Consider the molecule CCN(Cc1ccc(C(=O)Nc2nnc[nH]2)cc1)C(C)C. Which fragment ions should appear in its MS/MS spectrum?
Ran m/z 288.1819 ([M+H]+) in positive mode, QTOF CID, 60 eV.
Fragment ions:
strong (>30%): 173.0831 117.0577 90.0466 89.0387
medium (5-30%): 131.0605 118.0417 116.0498 111.0303 104.0496 77.0386
weak (<5%): 200.0705 106.0654
